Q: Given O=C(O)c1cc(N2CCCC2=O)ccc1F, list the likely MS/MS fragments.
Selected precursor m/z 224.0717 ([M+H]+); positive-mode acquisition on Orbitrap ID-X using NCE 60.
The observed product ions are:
strong (>30%): 83.0290 122.0399 [C7H5FN+] 150.0348 [C8H5FNO+] 178.0662 [C10H9FNO+]
medium (5-30%): 41.0386 [C3H5+] 69.0334 [C4H5O+] 103.0541 109.0447 [C7H6F+] 110.0400 [C6H5FN+] 115.0542 123.0477 [C7H6FN+] 130.0650 [C9H8N+] 133.0448 [C9H6F+] 135.0478 [C8H6FN+] 138.0349 [C7H5FNO+] 150.0713 [C9H9FN+]
